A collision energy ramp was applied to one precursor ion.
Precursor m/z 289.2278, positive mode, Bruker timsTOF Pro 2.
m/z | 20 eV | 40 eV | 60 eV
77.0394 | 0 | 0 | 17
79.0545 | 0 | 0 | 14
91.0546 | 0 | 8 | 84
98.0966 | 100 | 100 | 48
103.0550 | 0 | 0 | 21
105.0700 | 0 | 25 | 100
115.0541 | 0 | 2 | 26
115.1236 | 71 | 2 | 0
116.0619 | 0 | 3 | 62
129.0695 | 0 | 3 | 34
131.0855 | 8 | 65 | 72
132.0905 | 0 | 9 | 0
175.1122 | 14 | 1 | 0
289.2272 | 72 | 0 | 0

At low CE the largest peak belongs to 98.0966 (C6H12N+); by high CE, 105.0700 (C8H9+) is largest.
Name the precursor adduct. [M+H]+. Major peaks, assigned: 175.1122 C12H15O+; 131.0855 C10H11+; 129.0695 C10H9+; 116.0619 C9H8+; 115.1236 C6H15N2+; 115.0541 C9H7+; 105.0700 C8H9+; 103.0550 C8H7+. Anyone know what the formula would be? C18H28N2O. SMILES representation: Cc1ccc(CCCCC(=O)N2CCC(N)CC2C)cc1.
